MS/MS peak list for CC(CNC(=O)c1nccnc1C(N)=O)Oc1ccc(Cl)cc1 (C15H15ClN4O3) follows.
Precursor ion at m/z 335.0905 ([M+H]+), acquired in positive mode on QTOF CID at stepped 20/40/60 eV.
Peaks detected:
79.030 / 20
106.040 / 21
119.061 / 20
146.072 / 57
162.030 / 17
190.062 / 100
318.065 / 72
Ion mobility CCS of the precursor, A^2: 169.3
